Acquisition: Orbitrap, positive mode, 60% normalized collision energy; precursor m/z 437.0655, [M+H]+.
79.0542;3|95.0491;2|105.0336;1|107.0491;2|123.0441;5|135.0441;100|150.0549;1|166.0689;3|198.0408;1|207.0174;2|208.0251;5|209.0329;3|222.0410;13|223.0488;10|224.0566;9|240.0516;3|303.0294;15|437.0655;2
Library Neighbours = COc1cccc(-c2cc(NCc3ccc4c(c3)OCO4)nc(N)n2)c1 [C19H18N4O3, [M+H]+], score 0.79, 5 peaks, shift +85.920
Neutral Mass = 436.0585
Formula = C19H20N2O4S3
Groups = sulfonamide; benzene ring; thiophene; thiazole
Smiles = CC(C)(C)c1csc(-c2csc(S(=O)(=O)NCc3ccc4c(c3)OCO4)c2)n1
Name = N-[(2H-1,3-BENZODIOXOL-5-YL)METHYL]-4-(4-TERT-BUTYL-1,3-THIAZOL-2-YL)THIOPHENE-2-SULFONAMIDE
